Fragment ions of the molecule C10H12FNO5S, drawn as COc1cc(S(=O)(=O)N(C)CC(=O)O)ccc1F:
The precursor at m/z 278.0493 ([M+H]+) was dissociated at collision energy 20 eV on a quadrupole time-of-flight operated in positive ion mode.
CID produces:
77.0383 5
125.0382 13
125.0416 25
153.0440 5
153.0465 4
189.0009 94
190.9951 13
232.0434 100
